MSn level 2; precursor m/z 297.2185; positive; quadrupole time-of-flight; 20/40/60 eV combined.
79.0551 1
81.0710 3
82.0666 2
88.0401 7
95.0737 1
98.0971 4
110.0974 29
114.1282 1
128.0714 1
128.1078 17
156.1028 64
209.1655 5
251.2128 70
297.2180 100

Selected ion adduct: [M+H]+. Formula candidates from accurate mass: C9H28N8OS (+1.8 ppm), C16H28N2O3 (+4.2 ppm), C14H25FN6 (-4.2 ppm), C11H29ClN6O (+7.0 ppm), C21H28O (-9.4 ppm); 11 CHNOPSFCl formulas within 10 ppm. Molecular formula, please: C16H28N2O3. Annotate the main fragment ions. 251.2128 C15H27N2O+, 156.1028 C8H14NO2+, 128.1078 C7H14NO+, 110.0974 C7H12N+, 88.0401 C3H6NO2+. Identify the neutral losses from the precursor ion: CH2O2 (formic acid (or H2O + CO)) to 251.2128. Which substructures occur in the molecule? carboxylic acid, amide, tertiary amine, piperidine. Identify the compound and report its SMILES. CC1CCCC(C(=O)O)N1CC(=O)NCC1CCCCC1.
